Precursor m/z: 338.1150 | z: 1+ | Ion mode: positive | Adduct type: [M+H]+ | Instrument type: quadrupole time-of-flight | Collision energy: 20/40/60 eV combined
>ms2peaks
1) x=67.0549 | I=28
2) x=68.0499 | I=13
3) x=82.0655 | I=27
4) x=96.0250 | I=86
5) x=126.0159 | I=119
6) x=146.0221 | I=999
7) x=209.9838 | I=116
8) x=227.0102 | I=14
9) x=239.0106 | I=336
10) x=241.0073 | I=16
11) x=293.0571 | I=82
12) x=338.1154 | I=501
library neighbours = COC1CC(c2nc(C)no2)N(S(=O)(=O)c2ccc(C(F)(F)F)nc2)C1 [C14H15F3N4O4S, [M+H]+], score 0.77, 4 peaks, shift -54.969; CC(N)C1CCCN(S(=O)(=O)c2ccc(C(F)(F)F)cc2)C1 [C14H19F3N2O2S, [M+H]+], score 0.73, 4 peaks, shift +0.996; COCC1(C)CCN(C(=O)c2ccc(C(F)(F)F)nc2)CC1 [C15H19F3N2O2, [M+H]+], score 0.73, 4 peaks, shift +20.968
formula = C13H18F3N3O2S
fragments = 239.0106 C7H6F3N2O2S+; 209.9838 C6H3F3NO2S+; 146.0221 C6H3F3N+
groups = tertiary amine, sulfonamide, pyridine, trifluoromethyl
smiles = C1(C(CNS(=O)(=O)c2ccc(C(F)(F)F)nc2)N(C)C)CC1
name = N-[2-cyclopropyl-2-(dimethylamino)ethyl]-6-(trifluoromethyl)pyridine-3-sulfonamide
